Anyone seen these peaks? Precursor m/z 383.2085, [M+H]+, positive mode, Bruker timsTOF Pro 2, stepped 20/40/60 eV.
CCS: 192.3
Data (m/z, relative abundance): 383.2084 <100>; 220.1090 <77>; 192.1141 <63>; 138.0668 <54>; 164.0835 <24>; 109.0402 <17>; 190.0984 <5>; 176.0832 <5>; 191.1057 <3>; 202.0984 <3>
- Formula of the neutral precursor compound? C21H26N4O3
- Give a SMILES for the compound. CCC1CN(C(=O)C2CCN(c3nccc(OC)n3)CC2)c2ccccc2O1
